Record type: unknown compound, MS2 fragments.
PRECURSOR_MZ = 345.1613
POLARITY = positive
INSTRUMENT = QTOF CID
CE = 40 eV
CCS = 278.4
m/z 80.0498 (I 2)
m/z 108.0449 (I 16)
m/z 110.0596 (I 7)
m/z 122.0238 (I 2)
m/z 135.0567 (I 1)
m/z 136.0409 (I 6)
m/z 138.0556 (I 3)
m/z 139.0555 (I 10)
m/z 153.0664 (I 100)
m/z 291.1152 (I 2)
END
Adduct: [M+H]+
Formula: C19H21FN2O3
Smiles: CC(NC(=O)c1ccc(=O)n(C)c1)c1ccc(OCC2CC2)c(F)c1
Name: N-{1-[4-(cyclopropylmethoxy)-3-fluorophenyl]ethyl}-1-methyl-6-oxo-1,6-dihydropyridine-3-carboxamide
